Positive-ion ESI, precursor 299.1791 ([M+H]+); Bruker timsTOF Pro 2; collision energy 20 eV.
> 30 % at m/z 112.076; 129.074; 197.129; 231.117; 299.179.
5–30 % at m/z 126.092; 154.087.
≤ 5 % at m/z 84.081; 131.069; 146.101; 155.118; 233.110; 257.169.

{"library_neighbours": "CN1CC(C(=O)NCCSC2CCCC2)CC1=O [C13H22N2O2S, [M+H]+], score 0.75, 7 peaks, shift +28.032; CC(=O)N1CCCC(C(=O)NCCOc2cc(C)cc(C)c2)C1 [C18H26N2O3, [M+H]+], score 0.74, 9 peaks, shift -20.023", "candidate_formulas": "C15H26N2O2S (+1.1 ppm), C8H23FN8OS (+6.3 ppm), C11H26N2O7 (-7.3 ppm), C12H28Cl2N4 (+9.1 ppm), C13H25F3N2S (+9.3 ppm); 21 CHNOPSFCl formulas within 10 ppm", "formula": "C15H26N2O2S", "fragments": "231.117 C10H19N2O2S+; 197.129 C10H17N2O2+; 154.087 C8H12NO2+; 129.074 C7H13S+; 126.092 C7H12NO+; 112.076 C6H10NO+", "groups": "amide, thioether, piperidine", "smiles": "CC(=O)N1CCC(C(=O)NCCSC2CCCC2)CC1"}
